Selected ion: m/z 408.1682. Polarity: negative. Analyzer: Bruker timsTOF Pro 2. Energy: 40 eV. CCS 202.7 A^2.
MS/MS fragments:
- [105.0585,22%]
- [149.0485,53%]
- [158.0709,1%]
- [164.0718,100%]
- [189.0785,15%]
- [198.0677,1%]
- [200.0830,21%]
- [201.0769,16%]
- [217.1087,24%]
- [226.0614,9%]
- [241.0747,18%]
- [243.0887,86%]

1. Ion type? [M-H]-
2. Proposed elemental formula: C21H23N5O4
3. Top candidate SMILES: COC(=O)c1ccc(C)c(NC(=O)CCc2c(C)nc3c(C(N)=O)cnn3c2C)c1
